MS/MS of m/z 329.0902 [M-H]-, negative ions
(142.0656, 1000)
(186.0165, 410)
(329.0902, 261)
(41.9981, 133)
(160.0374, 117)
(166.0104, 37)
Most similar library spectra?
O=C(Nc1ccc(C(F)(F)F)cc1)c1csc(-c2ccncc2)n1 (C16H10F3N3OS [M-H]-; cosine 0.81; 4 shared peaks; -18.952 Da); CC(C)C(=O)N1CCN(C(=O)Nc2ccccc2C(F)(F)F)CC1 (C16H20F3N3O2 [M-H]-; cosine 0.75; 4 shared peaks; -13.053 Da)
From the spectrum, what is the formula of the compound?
C18H13F3N2O
Which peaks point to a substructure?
41.9981 = cyanate
Structure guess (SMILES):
Cc1nc2ccccc2cc1C(=O)Nc1ccc(C(F)(F)F)cc1
Compound:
2-methyl-N-[4-(trifluoromethyl)phenyl]-3-quinolinecarboxamide
Instrument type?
Orbitrap ID-X
Which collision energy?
45% (normalized)
